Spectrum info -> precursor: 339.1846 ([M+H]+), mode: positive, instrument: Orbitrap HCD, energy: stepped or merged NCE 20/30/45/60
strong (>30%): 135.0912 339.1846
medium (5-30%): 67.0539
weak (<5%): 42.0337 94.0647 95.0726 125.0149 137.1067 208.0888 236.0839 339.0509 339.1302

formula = C16H26N4O2S
fragments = 135.0912 C8H11N2+; 67.0539 C5H7+
smiles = Cn1nc2c(c1CN1CCCN(S(=O)(=O)C3CC3)CC1)CCC2
